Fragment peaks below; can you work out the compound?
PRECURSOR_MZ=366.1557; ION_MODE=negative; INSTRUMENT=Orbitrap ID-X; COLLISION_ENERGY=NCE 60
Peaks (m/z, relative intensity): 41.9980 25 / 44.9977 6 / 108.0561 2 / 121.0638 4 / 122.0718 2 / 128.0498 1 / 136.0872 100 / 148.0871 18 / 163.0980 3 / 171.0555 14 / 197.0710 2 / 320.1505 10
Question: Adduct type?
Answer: [M+HCOO]-
Question: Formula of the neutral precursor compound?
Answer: C18H19N5O
Question: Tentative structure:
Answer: Cc1nc(C2CCN(C(=O)c3ccc4ncccc4c3)CC2)n[nH]1
Question: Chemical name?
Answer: 6-[4-(5-METHYL-4H-1,2,4-TRIAZOL-3-YL)PIPERIDINE-1-CARBONYL]QUINOLINE
